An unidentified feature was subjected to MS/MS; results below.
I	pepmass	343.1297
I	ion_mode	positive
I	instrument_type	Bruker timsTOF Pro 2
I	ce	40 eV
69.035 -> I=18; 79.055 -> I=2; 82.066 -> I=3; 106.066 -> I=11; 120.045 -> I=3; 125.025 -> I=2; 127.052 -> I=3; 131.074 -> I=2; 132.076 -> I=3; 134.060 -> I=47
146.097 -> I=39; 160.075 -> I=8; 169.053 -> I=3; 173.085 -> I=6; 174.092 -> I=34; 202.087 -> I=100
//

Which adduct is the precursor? [M+H]+. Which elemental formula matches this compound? C18H18N2O5. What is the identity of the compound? 5-({[2-(N-methylcyclopropaneamido)phenyl]formamido}methyl)furan-2-carboxylic acid. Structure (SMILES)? CN(C(=O)C1CC1)c1ccccc1C(=O)NCc1ccc(C(=O)O)o1.
